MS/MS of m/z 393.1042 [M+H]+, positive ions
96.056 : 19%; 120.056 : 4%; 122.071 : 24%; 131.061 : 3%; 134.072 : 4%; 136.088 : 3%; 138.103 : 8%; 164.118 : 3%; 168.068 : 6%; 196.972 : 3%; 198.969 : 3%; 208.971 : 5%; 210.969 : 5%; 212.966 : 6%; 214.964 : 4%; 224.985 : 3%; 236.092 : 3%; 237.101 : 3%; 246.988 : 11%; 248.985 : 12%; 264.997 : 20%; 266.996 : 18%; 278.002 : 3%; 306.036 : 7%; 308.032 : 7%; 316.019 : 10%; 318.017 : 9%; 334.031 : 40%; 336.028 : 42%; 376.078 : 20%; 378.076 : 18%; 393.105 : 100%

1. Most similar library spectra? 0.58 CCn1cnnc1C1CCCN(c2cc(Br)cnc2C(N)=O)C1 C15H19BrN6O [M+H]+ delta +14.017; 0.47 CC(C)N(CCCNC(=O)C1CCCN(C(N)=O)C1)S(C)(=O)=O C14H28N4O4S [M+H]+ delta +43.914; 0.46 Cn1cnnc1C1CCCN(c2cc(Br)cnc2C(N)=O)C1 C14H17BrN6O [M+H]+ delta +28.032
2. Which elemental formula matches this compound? C16H21BrN6O
3. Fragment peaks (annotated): 376.078 C16H19BrN5O+; 334.031 C13H13BrN5O+; 264.997 C11H10BrN2O+; 122.071 C6H8N3+; 96.056 C4H6N3+
4. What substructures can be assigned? amide, pyridine, piperidine, aryl bromide
5. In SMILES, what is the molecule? CC(C)n1cnnc1C1CCCN(c2cc(Br)cnc2C(N)=O)C1
6. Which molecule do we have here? 5-bromo-3-{3-[4-(propan-2-yl)-4H-1,2,4-triazol-3-yl]piperidin-1-yl}pyridine-2-carboxamide
7. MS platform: Bruker timsTOF Pro 2
8. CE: stepped 20/40/60 eV
9. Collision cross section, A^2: 182.5
